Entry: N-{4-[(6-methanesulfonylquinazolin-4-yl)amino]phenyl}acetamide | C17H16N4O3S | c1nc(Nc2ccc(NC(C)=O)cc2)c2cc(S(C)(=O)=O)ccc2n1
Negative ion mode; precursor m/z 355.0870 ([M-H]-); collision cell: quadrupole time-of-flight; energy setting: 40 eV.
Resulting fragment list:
strong (>30%): 234.091 276.101
medium (5-30%): 233.083 261.077 355.086
weak (<5%): 275.094 312.068
Collision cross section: 189.8
